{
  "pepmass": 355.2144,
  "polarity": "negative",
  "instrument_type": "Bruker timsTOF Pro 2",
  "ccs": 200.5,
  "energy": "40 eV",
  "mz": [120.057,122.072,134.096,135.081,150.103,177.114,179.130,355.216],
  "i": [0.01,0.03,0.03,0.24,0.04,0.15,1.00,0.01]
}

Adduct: [M-H]-
Formula: C20H28N4O2
Smiles: CCc1nc(C2CCN(C(=O)COc3ccc(C(C)C)cc3)CC2)n[nH]1
